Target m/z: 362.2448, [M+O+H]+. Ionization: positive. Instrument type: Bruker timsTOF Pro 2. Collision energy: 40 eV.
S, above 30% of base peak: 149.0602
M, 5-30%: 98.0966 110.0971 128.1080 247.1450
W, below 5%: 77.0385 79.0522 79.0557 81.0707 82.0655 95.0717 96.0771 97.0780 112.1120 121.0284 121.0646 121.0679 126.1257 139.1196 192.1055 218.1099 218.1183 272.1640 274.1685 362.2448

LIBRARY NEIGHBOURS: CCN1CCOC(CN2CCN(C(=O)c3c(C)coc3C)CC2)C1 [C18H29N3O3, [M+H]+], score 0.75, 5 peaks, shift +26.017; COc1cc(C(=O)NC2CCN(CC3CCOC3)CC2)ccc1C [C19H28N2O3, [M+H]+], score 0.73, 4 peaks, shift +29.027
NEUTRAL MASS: 345.2416
CANDIDATE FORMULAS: C18H36NO3P (-1.9 ppm), C20H31N3O2 (+2.8 ppm), C10H29F2N9O2 (+4.0 ppm), C25H31N (-8.8 ppm), C18H30F3N3 (+9.9 ppm); 14 CHNOPSFCl formulas within 10 ppm
FORMULA: C20H31N3O2
PRECURSOR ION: C20H32N3O3+
SMILES: CCOc1cccc(C(=O)N2CCN(CC3CCCCN3C)CC2)c1
